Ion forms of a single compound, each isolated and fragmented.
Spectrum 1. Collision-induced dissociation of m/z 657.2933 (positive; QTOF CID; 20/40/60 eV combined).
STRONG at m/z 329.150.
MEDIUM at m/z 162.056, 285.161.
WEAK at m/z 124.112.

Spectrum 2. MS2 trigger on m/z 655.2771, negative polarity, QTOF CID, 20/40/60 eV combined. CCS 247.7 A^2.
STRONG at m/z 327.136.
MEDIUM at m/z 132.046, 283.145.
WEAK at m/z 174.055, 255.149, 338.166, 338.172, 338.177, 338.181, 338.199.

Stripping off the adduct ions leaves 328.1430 from 657.2933 as [2M+H]+, 328.1422 from 655.2771 as [2M-H]-.
Formula	C18H20N2O4
Fragments	from the [2M-H]- precursor, 327.136 C18H19N2O4-, 283.145 C17H19N2O2-, 132.046 C8H6NO-
Smiles	c1(C)ccc2oc(C(=O)N3C(C(=O)O)CC4CCCCC43)cc2n1
Name	1-{5-methylfuro[3,2-b]pyridine-2-carbonyl}-octahydro-1H-indole-2-carboxylic acid
